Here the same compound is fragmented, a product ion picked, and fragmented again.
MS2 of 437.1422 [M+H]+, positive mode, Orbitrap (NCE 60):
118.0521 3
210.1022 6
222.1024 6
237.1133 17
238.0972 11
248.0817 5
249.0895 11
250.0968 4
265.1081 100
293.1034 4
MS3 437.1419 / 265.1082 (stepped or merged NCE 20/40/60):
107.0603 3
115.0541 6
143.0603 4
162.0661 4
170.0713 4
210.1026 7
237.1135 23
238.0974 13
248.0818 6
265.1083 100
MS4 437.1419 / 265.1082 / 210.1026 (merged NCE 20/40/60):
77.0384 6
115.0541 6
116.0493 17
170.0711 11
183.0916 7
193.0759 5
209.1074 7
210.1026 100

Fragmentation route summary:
C23H19F2N4O3+, minus C8H6F2O2 gives C15H13N4O+, minus C2HNO gives C13H12N3+
formula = C23H18F2N4O3
smiles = O=C(COc1ccc(F)c(F)c1)N1CCc2c(nc3cc(-c4ccccc4)[nH]n3c2=O)C1
